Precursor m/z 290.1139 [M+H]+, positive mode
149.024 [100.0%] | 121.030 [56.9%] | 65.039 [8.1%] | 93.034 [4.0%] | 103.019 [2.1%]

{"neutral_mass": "289.1063", "candidate_formulas": "C14H15N3O4 (+1.3 ppm), C12H17F2N3OS (+2.0 ppm), C10H22F2NO2PS (-3.7 ppm), C12H12FN7O (-7.3 ppm), C10H21ClFNO5 (-9.0 ppm); 33 CHNOPSFCl formulas within 10 ppm", "formula": "C14H15N3O4", "rdbe": "9", "smiles": "CC(C)C(NC(=O)c1ccc(C(=O)O)cc1)c1ncon1", "name": "4-{[2-methyl-1-(1,2,4-oxadiazol-3-yl)propyl]carbamoyl}benzoic acid", "instrument": "Bruker timsTOF Pro 2", "collision_energy": "40 eV", "ccs": "166.0"}
